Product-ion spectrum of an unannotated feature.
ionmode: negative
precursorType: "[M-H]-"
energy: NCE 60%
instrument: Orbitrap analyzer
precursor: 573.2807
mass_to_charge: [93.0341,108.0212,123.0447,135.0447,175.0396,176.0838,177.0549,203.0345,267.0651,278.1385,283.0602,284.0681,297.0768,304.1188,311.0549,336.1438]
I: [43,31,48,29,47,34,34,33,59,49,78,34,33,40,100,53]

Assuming [M-H]-, what neutral mass results? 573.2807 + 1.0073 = 574.2880 Da.
Searched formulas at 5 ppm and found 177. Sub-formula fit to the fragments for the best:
C29H37F3N6O3 +0.1 ppm, 83%
C31H43FN2O5S +0.5 ppm, 100%
C24H43FN8O3S2 -0.7 ppm, 80%
C27H48ClN4O3PS +1.1 ppm, 82%
C30H42N2O9 -1.8 ppm, 100%
Equal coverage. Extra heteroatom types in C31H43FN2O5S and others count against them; C30H42N2O9 stands (-1.8 ppm, RDBE 11).
MS2 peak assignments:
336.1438 C17H22NO6-, loss of C13H19NO3
283.0602 C16H11O5-, loss of C14H30N2O4
278.1385 C15H20NO4-, loss of C15H21NO5
267.0651 C16H11O4-, loss of C14H30N2O5
123.0447 C7H7O2-, loss of C23H34N2O7
Each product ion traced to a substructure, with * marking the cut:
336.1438 *C(=O)c1c(O)cc(O)c(CC)c1CC(=O)N(CCOC)CCOC
283.0602 *Oc1ccc(C(=O)c2c(O)cc(O)c(CC)c2*)cc1OC
267.0651 *c1ccc(C(=O)c2c(O)cc(O)c(CC)c2*)cc1OC
123.0447 *Oc1ccc(*)cc1OC
What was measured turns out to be O1CCN(CCOc2ccc(C(=O)c3c(O)cc(O)c(CC)c3CC(=O)N(CCOC)CCOC)cc2OC)CC1, i.e. C30H42N2O9.
Compound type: Benzophenones
